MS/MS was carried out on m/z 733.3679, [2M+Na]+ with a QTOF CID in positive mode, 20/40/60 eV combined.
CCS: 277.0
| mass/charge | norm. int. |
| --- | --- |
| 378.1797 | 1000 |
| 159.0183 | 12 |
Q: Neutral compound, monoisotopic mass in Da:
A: 355.1896
Q: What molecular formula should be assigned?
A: C20H25N3O3
Q: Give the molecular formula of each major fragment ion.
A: 378.1797 C20H25N3NaO3+
Q: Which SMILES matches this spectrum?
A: CC(C)Oc1ncccc1NC(=O)N1CCC(Oc2ccccc2)CC1
